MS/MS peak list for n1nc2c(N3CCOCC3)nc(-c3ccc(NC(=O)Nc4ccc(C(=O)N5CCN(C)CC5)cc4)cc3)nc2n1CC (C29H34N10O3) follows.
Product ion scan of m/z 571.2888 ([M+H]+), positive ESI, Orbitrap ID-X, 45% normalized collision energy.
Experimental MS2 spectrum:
LARGE (30-100%): 120.044 [C7H6NO+]
MEDIUM (5-30%): 92.049 [C6H6N+]
SMALL (0-5%): 146.024 [C8H4NO2+], 206.061, 322.131, 347.097
